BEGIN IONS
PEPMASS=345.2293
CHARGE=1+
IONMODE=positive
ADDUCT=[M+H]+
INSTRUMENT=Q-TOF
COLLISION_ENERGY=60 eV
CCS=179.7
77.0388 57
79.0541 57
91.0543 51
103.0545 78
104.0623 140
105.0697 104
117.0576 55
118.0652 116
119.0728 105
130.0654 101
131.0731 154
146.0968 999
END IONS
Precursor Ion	C19H29N4O2+
Formula	C19H28N4O2
Groups	amide, tertiary amine, aniline nitrogen, nitrile, benzene ring, morpholine
Smiles	C1CN(CCc2ccc(NC(C)C(=O)N(C)CCC#N)cc2)CCO1
